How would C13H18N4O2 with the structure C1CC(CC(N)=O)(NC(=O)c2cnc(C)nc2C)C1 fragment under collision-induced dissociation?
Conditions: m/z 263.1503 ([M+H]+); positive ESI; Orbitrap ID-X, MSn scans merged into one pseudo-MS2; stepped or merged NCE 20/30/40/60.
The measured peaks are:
M/Z	height	assignment
53.0021	0.16	C3HO+
56.0493	0.12	C3H6N+
67.0177	0.17	C4H3O+
70.0649	0.14	C4H8N+
80.0494	0.15	C5H6N+
94.0285	0.46	C5H4NO+
95.0490	0.74	C6H7O+
107.0602	0.14	C6H7N2+
112.0391	0.10	C5H6NO2+
112.0756	0.07	C6H10NO+
129.1021	0.10	C6H13N2O+
135.0552	1.00	C7H7N2O+
136.0505	0.07	C6H6N3O+
204.1131	0.51	C11H14N3O+
246.1236	0.66	C13H16N3O2+
263.1502	0.21	C13H19N4O2+
